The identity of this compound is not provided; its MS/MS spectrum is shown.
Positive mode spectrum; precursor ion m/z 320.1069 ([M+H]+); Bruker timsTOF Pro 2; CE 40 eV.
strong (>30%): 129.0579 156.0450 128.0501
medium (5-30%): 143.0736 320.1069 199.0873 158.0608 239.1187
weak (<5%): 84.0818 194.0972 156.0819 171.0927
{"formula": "C15H17N3O3S", "smiles": "NS(=O)(=O)CC1CCN(C(=O)c2cncc3ccccc23)C1"}
